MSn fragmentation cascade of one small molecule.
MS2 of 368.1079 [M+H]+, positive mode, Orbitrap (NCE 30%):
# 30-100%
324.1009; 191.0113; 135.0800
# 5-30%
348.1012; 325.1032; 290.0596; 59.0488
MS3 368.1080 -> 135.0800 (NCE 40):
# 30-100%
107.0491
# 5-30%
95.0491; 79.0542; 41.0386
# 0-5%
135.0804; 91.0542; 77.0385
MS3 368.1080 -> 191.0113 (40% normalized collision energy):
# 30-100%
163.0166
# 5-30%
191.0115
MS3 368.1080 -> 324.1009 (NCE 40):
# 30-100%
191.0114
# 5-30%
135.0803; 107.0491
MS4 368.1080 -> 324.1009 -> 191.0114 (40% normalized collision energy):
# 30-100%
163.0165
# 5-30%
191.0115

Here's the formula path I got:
C17H15BF4NO3+ -(C8H4BF4NO2)-> C9H11O+
C17H15BF4NO3+ -(C9H12BNO2)-> C8H3F4O+
C17H15BF4NO3+ -(BHO2)-> C17H14F4NO+ -(C9H11N)-> C8H3F4O+
1. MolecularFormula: C17H14BF4NO3
2. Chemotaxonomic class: Trifluoromethylbenzenes
3. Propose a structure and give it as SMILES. CC1(C)OB(O)c2cc(NC(=O)c3ccc(F)cc3C(F)(F)F)ccc21
4. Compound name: Acoziborole
